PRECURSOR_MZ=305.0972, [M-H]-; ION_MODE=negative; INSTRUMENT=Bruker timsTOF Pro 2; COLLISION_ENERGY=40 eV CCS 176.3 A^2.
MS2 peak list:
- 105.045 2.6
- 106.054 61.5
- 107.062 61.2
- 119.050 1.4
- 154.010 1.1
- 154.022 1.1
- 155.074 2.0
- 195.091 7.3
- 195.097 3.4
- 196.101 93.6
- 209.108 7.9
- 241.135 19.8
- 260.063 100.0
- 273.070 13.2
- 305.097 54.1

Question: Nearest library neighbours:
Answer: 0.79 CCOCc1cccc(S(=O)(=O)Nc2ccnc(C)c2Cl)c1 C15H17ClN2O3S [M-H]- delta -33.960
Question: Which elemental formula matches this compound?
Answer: C15H18N2O3S
Question: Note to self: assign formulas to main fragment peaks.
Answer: 273.070 C14H13N2O2S-, 260.063 C13H12N2O2S-, 107.062 C6H7N2-, 106.054 C6H6N2-
Question: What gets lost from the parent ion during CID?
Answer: CH4O (methanol) to 273.070
Question: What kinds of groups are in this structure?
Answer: methoxy; sulfonamide; benzene ring; pyridine
Question: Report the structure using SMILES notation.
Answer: COCCc1ccc(S(=O)(=O)Nc2ccnc(C)c2)cc1
